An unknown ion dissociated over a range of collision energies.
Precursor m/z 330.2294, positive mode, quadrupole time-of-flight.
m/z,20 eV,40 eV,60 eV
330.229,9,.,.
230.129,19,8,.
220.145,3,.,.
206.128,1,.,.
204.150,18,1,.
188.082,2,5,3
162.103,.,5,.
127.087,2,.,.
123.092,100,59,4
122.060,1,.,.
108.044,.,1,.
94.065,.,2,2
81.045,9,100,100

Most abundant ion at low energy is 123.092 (C7H11N2+); at high energy it is 81.045 (C4H5N2+).
1. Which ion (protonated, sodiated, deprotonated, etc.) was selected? [M+H]+
2. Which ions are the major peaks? 230.129 C13H16N3O+, 204.150 C12H18N3+, 123.092 C7H11N2+, 81.045 C4H5N2+
3. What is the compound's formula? C18H27N5O
4. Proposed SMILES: c1cc(C(=O)N2CCCN(Cc3cnn(C(C)C)c3)CC2)n(C)c1
5. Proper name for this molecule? 1-(1-methyl-1H-pyrrole-2-carbonyl)-4-{[1-(propan-2-yl)-1H-pyrazol-4-yl]methyl}-1,4-diazepane
